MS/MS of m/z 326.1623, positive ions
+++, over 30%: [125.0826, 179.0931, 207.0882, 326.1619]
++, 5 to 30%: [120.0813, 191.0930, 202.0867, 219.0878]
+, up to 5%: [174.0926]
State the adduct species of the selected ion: [M+H]+
Possible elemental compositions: C17H19N5O2 (+3.5 ppm), C14H25F2NO3S (+8.3 ppm), C10H24FN7S2 (+9.7 ppm); 29 CHNOPSFCl formulas within 10 ppm
State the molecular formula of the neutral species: C17H19N5O2
Molecular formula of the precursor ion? C17H20N5O2+
Label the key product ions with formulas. 207.0882 C9H11N4O2+; 179.0931 C8H11N4O+; 125.0826 C5H9N4+
Determine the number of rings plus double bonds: 11
Proposed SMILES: Cc1cccc(N2CC(C(=O)N3CCCn4ncnc43)CC2=O)c1
Identified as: 1-(3-methylphenyl)-4-{4H,5H,6H,7H-[1,2,4]triazolo[1,5-a]pyrimidine-4-carbonyl}pyrrolidin-2-one
MS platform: Bruker timsTOF Pro 2
Energy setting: 20 eV
CCS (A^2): 182.9
